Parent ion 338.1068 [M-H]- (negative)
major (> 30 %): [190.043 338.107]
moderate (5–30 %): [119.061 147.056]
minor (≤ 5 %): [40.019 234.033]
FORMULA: C19H18ClN3O
PRECURSOR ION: C19H17ClN3O-
FRAGMENTS: 190.043 C11H9ClN-; 147.056 C8H7N2O-; 119.061 C7H7N2-
SMILES: CC(NC(=O)c1cc(-c2ccc(Cl)cc2)cn1C)c1cccnc1
NAME: 4-(4-CHLOROPHENYL)-1-METHYL-N-[1-(PYRIDIN-3-YL)ETHYL]-1H-PYRROLE-2-CARBOXAMIDE
INSTRUMENT: Orbitrap ID-X
COLLISION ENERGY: merged NCE 20/30/60
